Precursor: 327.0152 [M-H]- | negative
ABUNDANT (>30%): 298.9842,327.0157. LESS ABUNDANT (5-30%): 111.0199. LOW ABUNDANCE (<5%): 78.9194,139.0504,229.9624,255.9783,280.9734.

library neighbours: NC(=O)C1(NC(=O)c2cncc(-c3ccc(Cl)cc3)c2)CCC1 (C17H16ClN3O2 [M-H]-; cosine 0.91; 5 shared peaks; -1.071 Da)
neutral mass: 328.0223
formula: C13H14BrFN2O2
fragments: 298.9842 C11H9BrFN2O2-, 229.9624 C8H6BrFNO-, 111.0199 C4H3N2O2-
smiles: Cc1c(Br)cc(F)cc1C(=O)NC1(C(N)=O)CCC1
instrument: Bruker timsTOF Pro 2
collision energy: 20 eV
ccs: 163.5
